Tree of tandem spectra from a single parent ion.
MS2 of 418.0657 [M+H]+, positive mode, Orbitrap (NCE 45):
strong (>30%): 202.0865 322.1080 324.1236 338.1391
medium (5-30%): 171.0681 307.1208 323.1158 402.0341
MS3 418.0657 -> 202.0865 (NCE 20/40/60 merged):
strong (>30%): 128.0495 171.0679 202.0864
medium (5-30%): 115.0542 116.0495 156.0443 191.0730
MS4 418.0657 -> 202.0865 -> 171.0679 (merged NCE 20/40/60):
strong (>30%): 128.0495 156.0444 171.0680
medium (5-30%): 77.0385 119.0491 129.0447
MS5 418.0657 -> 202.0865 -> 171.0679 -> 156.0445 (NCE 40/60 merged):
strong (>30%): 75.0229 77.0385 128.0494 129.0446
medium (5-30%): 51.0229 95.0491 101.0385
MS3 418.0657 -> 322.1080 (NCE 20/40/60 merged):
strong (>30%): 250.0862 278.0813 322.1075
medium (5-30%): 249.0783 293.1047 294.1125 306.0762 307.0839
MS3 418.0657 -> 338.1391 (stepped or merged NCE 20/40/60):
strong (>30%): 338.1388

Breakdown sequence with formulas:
C20H21BrNO4+ -(C8H9BrO2)-> C12H12NO2+ -(CH3O)-> C11H9NO+ -(CH3)-> C10H6NO+
C20H21BrNO4+ -(CH5Br)-> C19H16NO4+
C20H21BrNO4+ -(BrH)-> C20H20NO4+
Question: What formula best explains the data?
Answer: C20H20BrNO4
Question: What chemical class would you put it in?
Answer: Isoquinolines and derivatives / Benzylisoquinolines
Question: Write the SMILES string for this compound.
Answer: COc1cc(Br)c(Cc2nccc3cc(OC)c(OC)cc23)cc1OC
